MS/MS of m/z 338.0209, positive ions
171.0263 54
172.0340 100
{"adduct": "[M+H]+", "formula": "C15H16BrNOS", "name": "4-[(5-bromo-3-phenyl-2-thienyl)methyl]morpholine", "smiles": "C1COCCN1Cc1sc(Br)cc1-c1ccccc1", "instrument": "Orbitrap ID-X", "collision_energy": "NCE 60%"}
